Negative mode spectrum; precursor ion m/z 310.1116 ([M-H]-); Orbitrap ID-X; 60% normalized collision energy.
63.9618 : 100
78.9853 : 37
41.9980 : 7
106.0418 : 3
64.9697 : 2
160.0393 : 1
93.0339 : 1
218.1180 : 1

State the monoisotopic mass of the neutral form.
311.1191
Formulas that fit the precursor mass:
C18H18ClN3 (-0.2 ppm), C15H21NO4S (-0.8 ppm), C12H19F2NO6 (+2.7 ppm); 17 CHNOPSFCl formulas within 5 ppm
Which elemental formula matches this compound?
C15H21NO4S
Assigned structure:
CCCCOc1ccc(C(=O)NC2CCS(=O)(=O)C2)cc1
What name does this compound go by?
4-butoxy-N-(1,1-dioxidotetrahydrothiophen-3-yl)benzamide
